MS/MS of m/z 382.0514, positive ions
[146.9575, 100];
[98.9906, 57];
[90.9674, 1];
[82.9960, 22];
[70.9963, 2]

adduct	[M+H]+
formula	C13H14F3N3O3S2
smiles	O=S(=O)(c1cccs1)N1CCCC1c1nc(CCC(F)(F)F)no1
instrument	Bruker timsTOF Pro 2
collision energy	60 eV
